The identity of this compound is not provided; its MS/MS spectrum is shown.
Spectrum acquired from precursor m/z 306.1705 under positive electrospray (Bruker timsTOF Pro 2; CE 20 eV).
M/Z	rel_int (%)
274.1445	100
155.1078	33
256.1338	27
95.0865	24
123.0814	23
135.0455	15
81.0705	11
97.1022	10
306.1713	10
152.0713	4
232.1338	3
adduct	[M+H]+
neutral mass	305.1627
precursor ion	C17H24NO4+
fragments	274.1445 C16H20NO3+, 256.1338 C16H18NO2+, 155.1078 C9H15O2+
neutral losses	CH4O (methanol) to 274.1445
formula	C17H23NO4
rdbe	7
groups	carboxylic acid; amide; methoxy; benzene ring
smiles	COC1CCCC(CC(=O)NCc2cccc(C(=O)O)c2)C1
